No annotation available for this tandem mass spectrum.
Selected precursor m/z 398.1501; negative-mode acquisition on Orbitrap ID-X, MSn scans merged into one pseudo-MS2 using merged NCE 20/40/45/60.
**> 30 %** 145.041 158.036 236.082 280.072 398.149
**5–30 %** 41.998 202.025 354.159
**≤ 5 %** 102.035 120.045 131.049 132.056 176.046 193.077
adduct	[M-H]-
formula	C24H21N3O3
smiles	c1c(C(=O)O)ccc2c1nc(NC(=O)c1ccccc1)n2CCCc1ccccc1
